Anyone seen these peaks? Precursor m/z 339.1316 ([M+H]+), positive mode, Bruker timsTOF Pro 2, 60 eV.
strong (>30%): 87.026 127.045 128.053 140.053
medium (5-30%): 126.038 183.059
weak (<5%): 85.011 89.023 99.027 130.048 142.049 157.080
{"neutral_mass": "338.1235", "formula": "C15H22N4OS2", "fragments": "183.059 C8H11N2OS+; 140.053 C7H10NS+; 128.053 C6H10NS+; 127.045 C6H9NS+; 126.038 C6H8NS+", "smiles": "C(CNC(=O)NCCc1sc(C)nc1C)c1nc(C)c(C)s1"}
